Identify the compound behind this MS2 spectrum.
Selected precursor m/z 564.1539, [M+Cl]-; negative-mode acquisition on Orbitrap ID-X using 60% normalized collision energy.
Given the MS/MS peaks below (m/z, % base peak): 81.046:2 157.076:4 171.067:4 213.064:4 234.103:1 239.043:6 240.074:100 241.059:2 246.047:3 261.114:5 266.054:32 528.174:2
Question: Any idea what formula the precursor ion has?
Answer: C28H22ClF3N7O-
Question: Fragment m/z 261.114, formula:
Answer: C16H13N4-
Question: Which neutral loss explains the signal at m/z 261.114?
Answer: C12H9ClF3N3O
Question: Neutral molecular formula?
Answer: C28H22F3N7O
Question: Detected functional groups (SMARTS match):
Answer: amide; aniline nitrogen; benzene ring; pyridine; imidazole; pyrimidine; trifluoromethyl
Question: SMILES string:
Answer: Cc1cn(-c2cc(NC(=O)c3ccc(C)c(Nc4nccc(-c5cccnc5)n4)c3)cc(C(F)(F)F)c2)cn1
Question: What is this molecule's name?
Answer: Nilotinib
